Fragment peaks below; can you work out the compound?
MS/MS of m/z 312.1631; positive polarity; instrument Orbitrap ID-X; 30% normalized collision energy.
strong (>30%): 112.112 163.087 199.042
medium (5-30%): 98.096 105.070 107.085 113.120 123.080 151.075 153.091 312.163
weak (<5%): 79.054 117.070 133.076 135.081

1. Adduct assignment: [M+H]+
2. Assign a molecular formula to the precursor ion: C16H26NO3S+
3. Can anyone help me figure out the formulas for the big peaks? 199.042 C9H11O3S+; 123.080 C8H11O+; 113.120 C7H15N+; 112.112 C7H14N+; 107.085 C8H11+; 105.070 C8H9+; 98.096 C6H12N+; 79.054 C6H7+
4. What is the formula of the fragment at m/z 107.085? C8H11+
5. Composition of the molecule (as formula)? C16H25NO3S
6. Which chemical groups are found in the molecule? methoxy; sulfonamide; benzene ring; piperidine
7. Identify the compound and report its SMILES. COc1c(C)cc(S(=O)(=O)N2CC(C)CC(C)C2)cc1C
